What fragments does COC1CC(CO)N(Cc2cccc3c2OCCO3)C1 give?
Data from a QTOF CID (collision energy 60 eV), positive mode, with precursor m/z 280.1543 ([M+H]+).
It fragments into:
INTENSE [over 30%]: [77.039 [C6H5+]	91.055 [C7H7+]	103.055 [C8H7+]	105.034 [C7H5O+]	149.061 [C9H9O2+]]
MODERATE [5 to 30%]: [93.070 [C7H9+]	107.050 [C7H7O+]	121.066 [C8H9O+]	123.045 [C7H7O2+]	131.050 [C9H7O+]]
FAINT [up to 5%]: [93.034 [C6H5O+]	95.050 [C6H7O+]	134.037 [C8H6O2+]]
